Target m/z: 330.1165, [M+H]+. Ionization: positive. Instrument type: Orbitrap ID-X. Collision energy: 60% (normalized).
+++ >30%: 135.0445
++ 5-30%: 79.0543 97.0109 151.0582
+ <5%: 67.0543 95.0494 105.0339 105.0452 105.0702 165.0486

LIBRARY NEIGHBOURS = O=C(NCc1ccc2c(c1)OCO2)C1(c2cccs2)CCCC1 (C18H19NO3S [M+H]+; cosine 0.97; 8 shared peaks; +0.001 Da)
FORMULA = C18H19NO3S
PRECURSOR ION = C18H20NO3S+
SMILES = COC(=O)c1ccc(C(=O)N(CCc2cccs2)C2CC2)cc1
